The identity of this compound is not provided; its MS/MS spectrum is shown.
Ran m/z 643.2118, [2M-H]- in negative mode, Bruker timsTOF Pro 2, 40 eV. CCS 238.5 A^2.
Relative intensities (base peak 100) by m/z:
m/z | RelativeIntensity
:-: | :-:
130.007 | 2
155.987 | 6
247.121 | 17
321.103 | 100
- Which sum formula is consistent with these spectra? C14H18N4O3S
- Molecular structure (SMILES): CC(C)Oc1ccc(CNC(=O)CSc2n[nH]c(=O)[nH]2)cc1
